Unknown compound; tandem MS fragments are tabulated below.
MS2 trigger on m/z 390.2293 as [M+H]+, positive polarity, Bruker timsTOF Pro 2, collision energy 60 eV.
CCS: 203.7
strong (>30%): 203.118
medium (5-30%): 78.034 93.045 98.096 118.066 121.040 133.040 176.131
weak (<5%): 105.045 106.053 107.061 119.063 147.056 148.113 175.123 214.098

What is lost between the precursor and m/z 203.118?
C11H13N3
Formula:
C23H27N5O
Annotated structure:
Cc1nn(-c2ccccc2)c(C)c1NC(=O)c1ccc(N2CCCCCC2)nc1
Name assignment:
6-(azepan-1-yl)-N-(3,5-dimethyl-1-phenyl-1H-pyrazol-4-yl)pyridine-3-carboxamide
